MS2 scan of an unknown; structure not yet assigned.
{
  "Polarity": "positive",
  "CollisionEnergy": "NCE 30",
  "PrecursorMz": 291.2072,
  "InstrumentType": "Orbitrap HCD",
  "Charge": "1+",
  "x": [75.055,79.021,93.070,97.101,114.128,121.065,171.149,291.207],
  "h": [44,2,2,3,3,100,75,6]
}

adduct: [M+H]+
neutral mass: 290.1994
precursor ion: C17H27N2O2+
fragments: 171.149 C9H19N2O+, 121.065 C8H9O+, 114.128 C7H16N+, 97.101 C7H13+, 75.055 C2H7N2O+
formula: C17H26N2O2
rdbe: 6
groups: phenol; urea; benzene ring
smiles: CC(c1cccc(O)c1)N(C)C(=O)NC1CCCCCC1
